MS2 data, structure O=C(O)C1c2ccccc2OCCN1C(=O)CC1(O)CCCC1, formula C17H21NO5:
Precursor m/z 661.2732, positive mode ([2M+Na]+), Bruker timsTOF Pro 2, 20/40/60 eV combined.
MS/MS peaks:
peak_list = [(167.069,15),(216.065,3,"C12H10NO3+"),(324.122,3,"C17H19NNaO4+"),(342.132,100,"C17H21NNaO5+")]
CCS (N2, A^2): 249.6
